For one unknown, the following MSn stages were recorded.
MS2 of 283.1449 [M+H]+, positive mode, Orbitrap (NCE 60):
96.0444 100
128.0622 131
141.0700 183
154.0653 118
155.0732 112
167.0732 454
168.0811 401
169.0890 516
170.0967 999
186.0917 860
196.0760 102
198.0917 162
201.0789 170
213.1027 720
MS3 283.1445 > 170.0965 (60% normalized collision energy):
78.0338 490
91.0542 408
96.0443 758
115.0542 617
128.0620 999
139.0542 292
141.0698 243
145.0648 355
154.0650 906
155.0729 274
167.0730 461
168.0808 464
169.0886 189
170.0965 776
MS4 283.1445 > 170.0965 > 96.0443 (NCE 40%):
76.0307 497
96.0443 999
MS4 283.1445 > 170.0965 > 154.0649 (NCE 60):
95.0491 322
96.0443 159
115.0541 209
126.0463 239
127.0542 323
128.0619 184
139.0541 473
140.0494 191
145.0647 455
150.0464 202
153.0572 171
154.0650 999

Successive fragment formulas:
C17H19N2O2+ -(C5H7NO2)-> C12H12N+ -(CH4)-> C11H8N+
- Composition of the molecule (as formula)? C17H18N2O2
- Annotation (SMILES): C1COCC1NC(=O)c1cncc(-c2cccc(C)c2)c1
- Chemical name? 5-(3-methylphenyl)-N-(oxolan-3-yl)pyridine-3-carboxamide
